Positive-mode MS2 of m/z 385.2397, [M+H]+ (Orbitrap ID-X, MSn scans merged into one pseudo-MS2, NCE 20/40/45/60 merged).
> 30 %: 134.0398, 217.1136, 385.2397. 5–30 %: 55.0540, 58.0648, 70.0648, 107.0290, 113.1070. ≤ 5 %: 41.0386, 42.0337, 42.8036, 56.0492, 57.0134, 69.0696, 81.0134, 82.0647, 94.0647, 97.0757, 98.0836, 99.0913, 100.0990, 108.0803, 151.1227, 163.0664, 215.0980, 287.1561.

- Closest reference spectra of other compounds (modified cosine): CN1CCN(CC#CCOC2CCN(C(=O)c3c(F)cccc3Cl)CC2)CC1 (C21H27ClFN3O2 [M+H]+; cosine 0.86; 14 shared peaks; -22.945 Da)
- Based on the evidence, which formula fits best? C22H29FN4O
- Functional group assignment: tertiary amine, nitrile, benzene ring, piperidine, piperazine, aryl fluoride, alkyne
- Structural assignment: CN1CCN(CC#CCOC2CCN(Cc3ccc(C#N)cc3F)CC2)CC1
